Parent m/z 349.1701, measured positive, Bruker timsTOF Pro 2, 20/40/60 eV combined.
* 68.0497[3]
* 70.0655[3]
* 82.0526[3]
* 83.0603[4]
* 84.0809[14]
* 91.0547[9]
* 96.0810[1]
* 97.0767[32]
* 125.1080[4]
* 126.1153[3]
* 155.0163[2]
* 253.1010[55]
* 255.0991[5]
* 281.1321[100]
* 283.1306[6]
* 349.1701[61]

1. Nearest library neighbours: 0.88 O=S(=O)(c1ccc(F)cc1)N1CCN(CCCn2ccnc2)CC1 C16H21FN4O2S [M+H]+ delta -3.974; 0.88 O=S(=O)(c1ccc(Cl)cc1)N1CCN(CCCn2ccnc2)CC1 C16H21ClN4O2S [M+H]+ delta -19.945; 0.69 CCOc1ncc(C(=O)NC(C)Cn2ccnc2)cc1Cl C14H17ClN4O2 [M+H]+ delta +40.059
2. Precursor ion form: [M+H]+
3. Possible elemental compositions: C12H27F2N2O5P (+0.7 ppm), C17H24N4O2S (+2.4 ppm), C10H25FN4O8 (-8.1 ppm); 55 CHNOPSFCl formulas within 10 ppm
4. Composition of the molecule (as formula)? C17H24N4O2S
5. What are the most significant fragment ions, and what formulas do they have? 281.1321 C14H21N2O2S+, 253.1010 C12H17N2O2S+, 97.0767 C5H9N2+, 91.0547 C7H7+, 84.0809 C5H10N+
6. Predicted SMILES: Cc1ccc(S(=O)(=O)N2CCN(CCCn3ccnc3)CC2)cc1
